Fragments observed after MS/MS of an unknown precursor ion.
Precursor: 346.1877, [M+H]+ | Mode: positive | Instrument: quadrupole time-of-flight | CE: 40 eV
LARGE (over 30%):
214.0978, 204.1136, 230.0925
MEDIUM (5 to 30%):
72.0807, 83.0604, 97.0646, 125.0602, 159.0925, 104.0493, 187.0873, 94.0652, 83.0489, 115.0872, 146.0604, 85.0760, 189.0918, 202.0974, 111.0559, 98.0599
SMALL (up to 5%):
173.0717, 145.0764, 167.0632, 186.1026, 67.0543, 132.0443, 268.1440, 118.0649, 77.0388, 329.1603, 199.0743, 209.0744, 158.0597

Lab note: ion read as [M+H]+, so M = 346.1877 - 1.0073 = 345.1804 Da.
The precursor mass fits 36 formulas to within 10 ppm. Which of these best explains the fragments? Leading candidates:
C17H23N5O3 +1.0 ppm, 100%
C11H24N9O2P +4.0 ppm, 94%
C15H20FN9 -6.2 ppm, 93%
C17H23F4N3 -6.9 ppm, 89%
C12H21F2N9O -9.5 ppm, 99%
m/z 329.1603: C17H21N4O3+ (C17H23N5O3); unassigned (C12H21F2N9O).
We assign C17H23N5O3, which fits the MS/MS peaks best (+1.0 ppm; RDBE = 9).
With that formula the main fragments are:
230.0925 C12H12N3O2+, loss of C5H12N2O
214.0978 C12H12N3O+, loss of C5H12N2O2
204.1136 C11H14N3O+, loss of C6H10N2O2
187.0873 C11H11N2O+, loss of C6H13N3O2
159.0925 C10H11N2+, loss of C7H13N3O3
115.0872 C5H11N2O+, loss of C12H13N3O2
83.0604 C4H7N2+, loss of C13H17N3O3
83.0489 C5H7O+, loss of C12H17N5O2
72.0807 C4H10N+, loss of C13H14N4O3; valine immonium
The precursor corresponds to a C17H23N5O3 species with structure N(C(=O)C(NC(N)=O)C(C)C)c1c(C)n(C)n(-c2ccccc2)c1=O.
